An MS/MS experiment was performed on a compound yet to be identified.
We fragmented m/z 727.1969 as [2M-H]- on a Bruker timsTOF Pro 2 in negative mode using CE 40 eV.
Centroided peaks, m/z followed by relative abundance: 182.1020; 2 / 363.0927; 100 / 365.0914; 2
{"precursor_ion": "C36H41Cl2N4O4S2-", "formula": "C18H21ClN2O2S", "rdbe": "9", "groups": "carboxylic acid, tertiary amine, benzene ring, piperidine, thiazole, aryl chloride", "name": "rac-(2R,3R,6S)-1-{[2-(4-chlorophenyl)-1,3-thiazol-4-yl]methyl}-2,6-dimethylpiperidine-3-carboxylic acid", "smiles": "CC1CCC(C(=O)O)C(C)N1Cc1csc(-c2ccc(Cl)cc2)n1"}
